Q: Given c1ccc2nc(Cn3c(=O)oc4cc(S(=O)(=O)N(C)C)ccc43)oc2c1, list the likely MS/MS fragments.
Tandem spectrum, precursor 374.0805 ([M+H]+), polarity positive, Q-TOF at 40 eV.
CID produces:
mz_values <- c(132.0451, 211.0542, 255.0444, 104.0504, 184.0433, 265.0619, 77.0395, 147.0924, 212.0525, 120.0451)
intensity_values <- c(1000, 151, 108, 102, 64, 52, 30, 24, 24, 23)
annotation <- c("C8H6NO+", NA, "C10H11N2O4S+", "C7H6N+", NA, "C15H9N2O3+", "C6H5+", NA, NA, "C7H6NO+")
Collision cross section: 190.6
